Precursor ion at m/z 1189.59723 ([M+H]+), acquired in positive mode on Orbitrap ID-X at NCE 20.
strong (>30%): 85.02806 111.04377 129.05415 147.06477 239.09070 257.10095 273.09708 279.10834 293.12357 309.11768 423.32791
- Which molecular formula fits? C58H92O25
- Resolved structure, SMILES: C=C1CCC2(C(=O)OC3OC(COC4OC(CO)C(OC5OC(C)C(O)C(O)C5O)C(O)C4O)C(O)C(O)C3O)CCC3(C)C(=CCC4C5(C)CCC(OC6OCC(O)C(O)C6OC6OC(C)C(O)C(O)C6O)C(C)(C)C5CCC43C)C2C1
- Molecule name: ciwujianoside B
